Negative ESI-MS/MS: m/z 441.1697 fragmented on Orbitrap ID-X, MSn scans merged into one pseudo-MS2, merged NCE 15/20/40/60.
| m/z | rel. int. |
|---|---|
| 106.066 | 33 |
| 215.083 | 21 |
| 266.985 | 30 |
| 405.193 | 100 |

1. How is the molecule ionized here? [M+Cl]-
2. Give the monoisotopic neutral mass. 406.2005
3. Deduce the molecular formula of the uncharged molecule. C23H26N4O3
4. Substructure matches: amide, aniline nitrogen, benzene ring, piperazine, pyrrolidine
5. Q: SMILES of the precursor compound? O=C(Nc1ccc(C(=O)N2CCCC2)cc1)C(=O)N1CCN(c2ccccc2)CC1
